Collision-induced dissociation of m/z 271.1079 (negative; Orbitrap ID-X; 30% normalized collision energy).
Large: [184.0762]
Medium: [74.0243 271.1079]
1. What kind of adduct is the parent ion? [M-H]-
2. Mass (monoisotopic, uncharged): 272.1161
3. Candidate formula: C15H16N2O3
4. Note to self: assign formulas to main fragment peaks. 184.0762 C12H10NO-, 74.0243 C2H4NO2-
5. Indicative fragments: 74.0243 = glycinate
6. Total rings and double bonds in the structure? 9
7. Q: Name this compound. L-ANAP
8. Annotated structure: CC(=O)c1ccc2cc(NCC(N)C(=O)O)ccc2c1
